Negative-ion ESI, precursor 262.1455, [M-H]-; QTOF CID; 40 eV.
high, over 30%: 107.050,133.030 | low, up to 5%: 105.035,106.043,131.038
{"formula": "C15H21NO3", "smiles": "O=C(Cc1ccccc1O)NCC1CCCCC1O"}
